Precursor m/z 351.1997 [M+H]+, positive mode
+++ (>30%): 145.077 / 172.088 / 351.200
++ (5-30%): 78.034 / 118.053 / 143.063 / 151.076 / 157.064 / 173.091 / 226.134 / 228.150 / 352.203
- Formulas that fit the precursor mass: C18H24F2N4O (+1.7 ppm), C12H26F4N4O3 (-4.8 ppm), C13H24F6N4 (+5.4 ppm); 37 CHNOPSFCl formulas within 10 ppm
- Molecular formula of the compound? C18H24F2N4O
- Assign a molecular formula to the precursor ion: C18H25F2N4O+
- SMILES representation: CC1(C)Cc2c(cnn2-c2ccccn2)CN(CCOCC(F)F)C1
- Which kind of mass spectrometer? Bruker timsTOF Pro 2
- Which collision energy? stepped 20/40/60 eV
- Collision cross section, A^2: 178.1
